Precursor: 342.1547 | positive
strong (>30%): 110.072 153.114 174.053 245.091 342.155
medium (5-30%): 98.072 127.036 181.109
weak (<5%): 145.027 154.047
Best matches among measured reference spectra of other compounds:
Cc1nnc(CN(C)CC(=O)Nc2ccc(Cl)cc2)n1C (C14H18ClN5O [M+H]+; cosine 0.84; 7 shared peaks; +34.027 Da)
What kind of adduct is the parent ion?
[M+H]+
Possible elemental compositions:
C11H24ClN5O5 (+2.4 ppm), C15H18F3N5O (+3.2 ppm), C14H29Cl2N3S (+4.4 ppm), C12H19N7O5 (+7.8 ppm); 43 CHNOPSFCl formulas within 10 ppm
Candidate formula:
C15H18F3N5O
Q: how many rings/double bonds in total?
8
Proposed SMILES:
Cc1nnc(CN(C)CC(=O)Nc2cccc(C(F)(F)F)c2)n1C
MS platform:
Bruker timsTOF Pro 2
Collision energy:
20/40/60 eV combined
Collision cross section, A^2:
170.6
